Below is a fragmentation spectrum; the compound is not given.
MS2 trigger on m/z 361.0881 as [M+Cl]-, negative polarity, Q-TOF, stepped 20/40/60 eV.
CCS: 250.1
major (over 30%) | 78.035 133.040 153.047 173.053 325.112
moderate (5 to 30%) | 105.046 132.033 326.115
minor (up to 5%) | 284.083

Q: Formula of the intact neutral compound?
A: C14H16F2N4O3
Q: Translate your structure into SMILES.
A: CCc1onc(C)c1NC(=O)Nc1cccnc1OCC(F)F
